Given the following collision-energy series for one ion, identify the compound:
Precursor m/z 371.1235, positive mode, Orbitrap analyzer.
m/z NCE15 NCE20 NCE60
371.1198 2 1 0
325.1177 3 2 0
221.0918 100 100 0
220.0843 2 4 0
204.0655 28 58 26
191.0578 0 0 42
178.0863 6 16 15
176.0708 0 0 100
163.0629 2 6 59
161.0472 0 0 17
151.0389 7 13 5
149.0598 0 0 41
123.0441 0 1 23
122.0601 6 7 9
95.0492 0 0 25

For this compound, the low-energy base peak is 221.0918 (C11H13N2O3+) and the high-energy base peak is 176.0708 (C10H10NO2+).
Q: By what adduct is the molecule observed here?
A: [M+H]+
Q: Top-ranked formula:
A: C19H18N2O6
Q: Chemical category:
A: Carboxylic acids and derivatives
Q: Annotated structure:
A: COc1ccc(OC)c2[nH]c(C(=O)NC(C(=O)O)c3ccc(O)cc3)cc12
